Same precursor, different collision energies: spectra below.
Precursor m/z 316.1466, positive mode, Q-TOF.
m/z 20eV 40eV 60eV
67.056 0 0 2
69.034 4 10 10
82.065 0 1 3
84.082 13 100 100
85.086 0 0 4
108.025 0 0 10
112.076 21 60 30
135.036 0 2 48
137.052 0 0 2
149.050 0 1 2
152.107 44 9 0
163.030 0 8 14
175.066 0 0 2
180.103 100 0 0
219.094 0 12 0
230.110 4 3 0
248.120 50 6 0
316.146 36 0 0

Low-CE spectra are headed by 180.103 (C10H14NO2+); high-CE spectra are headed by 84.082 (C5H10N+).
- By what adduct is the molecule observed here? [M+H]+
- What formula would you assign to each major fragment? 248.120 C13H15FN3O+, 219.094 C12H12FN2O+, 180.103 C10H14NO2+, 163.030 C8H4FN2O+, 152.107 C9H14NO+, 135.036 C7H4FN2+, 112.076 C6H10NO+, 84.082 C5H10N+
- Anyone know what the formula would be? C17H18FN3O2
- Annotated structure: c1(NC(=O)C2CCCN(C(=O)C3CC3)C2)ccc(F)c(C#N)c1
- Proposed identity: N-(3-cyano-4-fluorophenyl)-1-cyclopropanecarbonylpiperidine-3-carboxamide
